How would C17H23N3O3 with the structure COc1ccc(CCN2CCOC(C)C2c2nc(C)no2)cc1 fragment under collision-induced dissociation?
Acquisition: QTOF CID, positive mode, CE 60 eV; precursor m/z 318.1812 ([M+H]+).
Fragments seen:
77.0396=33% (C6H5+)
79.0551=42% (C6H7+)
91.0552=15% (C7H7+)
103.0549=54% (C8H7+)
105.0705=100% (C8H9+)
119.0498=4% (C8H7O+)
120.0578=28%
135.0811=73% (C9H11O+)
